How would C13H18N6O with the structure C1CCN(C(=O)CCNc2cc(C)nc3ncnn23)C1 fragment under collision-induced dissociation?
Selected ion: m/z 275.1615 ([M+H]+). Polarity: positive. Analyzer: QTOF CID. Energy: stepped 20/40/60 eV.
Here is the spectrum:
98.061; 13.8 C5H8NO+
108.056; 2.0
109.052; 4.8
126.092; 28.0 C7H12NO+
150.078; 3.4 C6H8N5+
162.078; 59.7 C7H8N5+
204.089; 10.1 C9H10N5O+
275.162; 100.0 C13H19N6O+
CCS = 166.5
